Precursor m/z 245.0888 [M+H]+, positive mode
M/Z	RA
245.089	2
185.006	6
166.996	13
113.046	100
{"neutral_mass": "244.0808", "formula": "C8H12N4O5", "fragments": "113.046 C3H5N4O+", "groups": "alcohol", "name": "5-azacytidine", "smiles": "C1(O)C(CO)OC(n2cnc(N)nc2=O)C1O", "reported_from": "Streptomyces sparsogenes", "instrument": "Orbitrap ID-X", "collision_energy": "NCE 15"}
